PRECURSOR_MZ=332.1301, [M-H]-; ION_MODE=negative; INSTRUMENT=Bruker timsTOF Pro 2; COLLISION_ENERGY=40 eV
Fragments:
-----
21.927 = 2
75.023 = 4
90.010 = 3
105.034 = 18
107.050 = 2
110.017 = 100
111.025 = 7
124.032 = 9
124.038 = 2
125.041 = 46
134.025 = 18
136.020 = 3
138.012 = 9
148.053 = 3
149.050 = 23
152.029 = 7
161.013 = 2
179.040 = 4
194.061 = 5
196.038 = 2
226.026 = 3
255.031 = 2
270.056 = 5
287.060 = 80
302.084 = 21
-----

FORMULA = C18H20FNO4
GROUPS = amide, methoxy, benzene ring, aryl fluoride
SMILES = COc1ccc(OC)c(C(C)NC(=O)c2ccc(OC)c(F)c2)c1
